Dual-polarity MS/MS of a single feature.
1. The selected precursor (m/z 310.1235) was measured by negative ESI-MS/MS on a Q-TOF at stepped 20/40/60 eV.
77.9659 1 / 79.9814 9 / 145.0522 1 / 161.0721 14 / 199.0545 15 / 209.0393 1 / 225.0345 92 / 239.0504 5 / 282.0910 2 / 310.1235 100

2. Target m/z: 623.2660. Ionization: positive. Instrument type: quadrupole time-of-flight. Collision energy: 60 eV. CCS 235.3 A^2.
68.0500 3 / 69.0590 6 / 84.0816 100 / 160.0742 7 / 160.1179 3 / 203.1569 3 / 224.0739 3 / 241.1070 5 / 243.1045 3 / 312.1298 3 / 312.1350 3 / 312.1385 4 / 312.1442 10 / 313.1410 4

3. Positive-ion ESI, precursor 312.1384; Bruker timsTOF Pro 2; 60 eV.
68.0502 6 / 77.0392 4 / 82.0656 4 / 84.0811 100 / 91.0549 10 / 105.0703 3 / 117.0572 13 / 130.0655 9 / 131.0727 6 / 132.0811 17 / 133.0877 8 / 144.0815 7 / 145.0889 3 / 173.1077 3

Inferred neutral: 311.1308 from 310.1235 as [M-H]-, 311.1294 from 623.2660 as [2M+H]+, 311.1311 from 312.1384 as [M+H]+
1. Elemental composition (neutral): C14H21N3O3S
2. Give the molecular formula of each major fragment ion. from the [2M+H]+ precursor, 160.0742 C10H10NO+; 84.0816 C5H10N+; 69.0590 C4H7N+
3. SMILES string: Cc1cc(S(N)(=O)=O)cc(NC(=O)CN(C)C2CC2)c1C
4. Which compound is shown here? 2-[cyclopropyl(methyl)amino]-N-(2,3-dimethyl-5-sulfamoylphenyl)acetamide
